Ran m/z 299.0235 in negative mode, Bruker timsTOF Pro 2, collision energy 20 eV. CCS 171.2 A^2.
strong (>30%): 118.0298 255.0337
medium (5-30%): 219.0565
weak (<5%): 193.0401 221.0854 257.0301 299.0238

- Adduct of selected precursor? [M-H]-
- Candidate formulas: C8H15Cl2N4O2P (-0.6 ppm), C15H9ClN2O3 (+2.0 ppm), C10H6F6N2O2 (-8.6 ppm); 71 CHNOPSFCl formulas within 10 ppm
- Chemical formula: C15H9ClN2O3
- What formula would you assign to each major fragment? 255.0337 C14H8ClN2O-; 219.0565 C14H7N2O-
- Anyone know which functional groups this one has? carboxylic acid, benzene ring, aryl chloride
- SMILES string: O=C(O)c1ccccc1-c1nc(-c2ccccc2Cl)no1
